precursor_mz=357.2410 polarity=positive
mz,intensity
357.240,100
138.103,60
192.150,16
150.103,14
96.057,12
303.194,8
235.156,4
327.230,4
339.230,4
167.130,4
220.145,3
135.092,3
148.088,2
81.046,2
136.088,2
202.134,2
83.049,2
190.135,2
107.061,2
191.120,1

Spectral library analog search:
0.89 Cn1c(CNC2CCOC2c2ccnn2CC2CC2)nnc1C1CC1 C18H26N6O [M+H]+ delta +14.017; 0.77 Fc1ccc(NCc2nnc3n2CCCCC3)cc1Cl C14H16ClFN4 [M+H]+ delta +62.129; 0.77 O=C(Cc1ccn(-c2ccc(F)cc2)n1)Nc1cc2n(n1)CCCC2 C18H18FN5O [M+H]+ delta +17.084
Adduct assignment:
[M+H]+
So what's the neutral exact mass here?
356.2325
What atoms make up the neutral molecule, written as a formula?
C19H28N6O
Top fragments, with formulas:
303.194 C15H23N6O+, 192.150 C11H18N3+, 150.103 C8H12N3+, 138.103 C7H12N3+, 96.057 C4H6N3+
Which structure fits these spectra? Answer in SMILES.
c1cc(C2OCCC2NCc2nnc3n2CCCCC3)n(CC2CC2)n1
Which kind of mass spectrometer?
Bruker timsTOF Pro 2
Energy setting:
20/40/60 eV combined
CCS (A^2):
183.6
